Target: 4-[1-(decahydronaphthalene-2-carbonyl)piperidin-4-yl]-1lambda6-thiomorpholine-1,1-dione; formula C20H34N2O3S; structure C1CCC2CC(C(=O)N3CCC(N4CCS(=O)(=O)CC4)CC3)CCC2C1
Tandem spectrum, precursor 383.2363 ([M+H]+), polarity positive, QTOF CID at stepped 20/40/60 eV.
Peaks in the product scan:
big peaks, > 30 %: 81.0699 [C6H9+], 95.0858 [C7H11+], 137.1330 [C10H17+], 383.2368 [C20H35N2O3S+] | mid-size peaks, 5–30 %: 84.0809 [C5H10N+], 219.1169 | small peaks, ≤ 5 %: 67.0544 [C5H7+], 79.0544 [C6H7+]
